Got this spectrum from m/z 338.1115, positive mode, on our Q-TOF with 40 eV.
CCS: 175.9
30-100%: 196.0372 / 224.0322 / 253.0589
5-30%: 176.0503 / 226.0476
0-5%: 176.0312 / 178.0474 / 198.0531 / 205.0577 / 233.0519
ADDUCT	[M+H]+
FORMULA	C16H14F3N3O2
SMILES	O=C(CNC(=O)c1cnc2ccccc2c1C(F)(F)F)NC1CC1
